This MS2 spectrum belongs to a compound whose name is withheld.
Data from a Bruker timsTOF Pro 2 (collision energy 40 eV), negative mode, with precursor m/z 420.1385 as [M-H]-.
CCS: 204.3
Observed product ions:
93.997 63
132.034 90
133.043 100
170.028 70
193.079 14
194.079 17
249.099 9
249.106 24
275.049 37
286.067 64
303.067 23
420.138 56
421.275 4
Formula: C23H23N3O3S
Groups: amide, aniline nitrogen, sulfonamide, benzene ring
Smiles: C1c2ccccc2CCN1c1ccccc1NC(=O)c1cccc(S(=O)(=O)NC)c1
